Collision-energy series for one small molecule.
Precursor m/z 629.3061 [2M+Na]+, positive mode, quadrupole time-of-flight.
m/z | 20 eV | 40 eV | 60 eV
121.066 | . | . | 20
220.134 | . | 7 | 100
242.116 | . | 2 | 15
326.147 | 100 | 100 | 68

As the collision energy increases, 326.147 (C16H21N3NaO3+) gives way to 220.134 (C13H18NO2+) as the dominant ion.
{"formula": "C16H21N3O3", "smiles": "COC1CC(c2nnc(C)o2)N(Cc2ccc(CO)cc2)C1"}
